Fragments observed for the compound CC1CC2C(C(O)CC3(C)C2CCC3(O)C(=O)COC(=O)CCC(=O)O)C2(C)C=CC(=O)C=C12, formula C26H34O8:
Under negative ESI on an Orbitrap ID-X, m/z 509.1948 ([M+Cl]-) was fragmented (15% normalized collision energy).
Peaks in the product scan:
[473.2160, 573][C26H33O8-] [373.2001, 364] [343.1897, 999] [341.1744, 21]
